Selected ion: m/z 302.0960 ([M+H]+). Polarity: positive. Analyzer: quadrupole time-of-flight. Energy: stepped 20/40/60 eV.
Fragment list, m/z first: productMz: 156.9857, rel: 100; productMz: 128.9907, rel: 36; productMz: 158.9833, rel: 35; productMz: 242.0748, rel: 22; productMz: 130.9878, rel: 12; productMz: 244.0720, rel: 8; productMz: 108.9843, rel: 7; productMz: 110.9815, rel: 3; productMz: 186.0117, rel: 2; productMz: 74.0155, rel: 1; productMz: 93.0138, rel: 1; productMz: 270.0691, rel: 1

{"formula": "C14H17ClFNO3", "groups": "ester; amide; methoxy; benzene ring; aryl fluoride; aryl chloride", "smiles": "COC(=O)C(CC(C)C)NC(=O)c1ccc(F)cc1Cl"}
